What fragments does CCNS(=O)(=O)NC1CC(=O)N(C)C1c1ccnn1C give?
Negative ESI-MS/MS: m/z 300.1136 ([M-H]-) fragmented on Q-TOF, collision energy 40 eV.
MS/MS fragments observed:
> 77.966 5 (NO2S-)
> 78.974 40 (HNO2S-)
> 94.993 71 (H3N2O2S-)
> 121.007 2 (C2H5N2O2S-)
> 123.023 100 (C2H7N2O2S-)
> 161.059 4
> 176.083 2 (C9H10N3O-)
